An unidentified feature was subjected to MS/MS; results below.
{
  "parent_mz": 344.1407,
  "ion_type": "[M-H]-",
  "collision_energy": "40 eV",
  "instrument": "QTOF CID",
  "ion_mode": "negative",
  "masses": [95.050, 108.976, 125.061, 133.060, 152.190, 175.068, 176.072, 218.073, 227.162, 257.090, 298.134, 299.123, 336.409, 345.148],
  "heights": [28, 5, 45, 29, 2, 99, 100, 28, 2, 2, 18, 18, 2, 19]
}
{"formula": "C18H20FN3O3", "name": "1-[5-(4-fluorophenyl)-1-methyl-1H-pyrazole-3-amido]cyclohexane-1-carboxylic acid", "smiles": "Cn1nc(C(=O)NC2(C(=O)O)CCCCC2)cc1-c1ccc(F)cc1"}
